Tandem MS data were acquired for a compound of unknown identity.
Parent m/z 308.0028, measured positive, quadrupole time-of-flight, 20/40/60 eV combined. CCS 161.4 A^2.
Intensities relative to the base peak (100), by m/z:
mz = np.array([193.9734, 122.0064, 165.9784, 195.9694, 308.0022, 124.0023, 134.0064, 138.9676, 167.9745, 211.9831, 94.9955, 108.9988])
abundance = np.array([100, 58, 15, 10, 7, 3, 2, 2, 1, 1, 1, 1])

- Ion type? [M+H]+
- Key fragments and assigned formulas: 193.9734 C8H4NOS2+; 165.9784 C7H4NS2+; 122.0064 C6H4NS+
- What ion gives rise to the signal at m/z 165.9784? C7H4NS2+
- Single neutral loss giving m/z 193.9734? C3H5F3O
- State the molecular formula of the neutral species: C11H8F3NO2S2
- Unsaturation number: 7
- In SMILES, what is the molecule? CC(OC(=O)c1csc(-c2cccs2)n1)C(F)(F)F
- Record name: 1,1,1-trifluoropropan-2-yl 2-(thiophen-2-yl)-1,3-thiazole-4-carboxylate
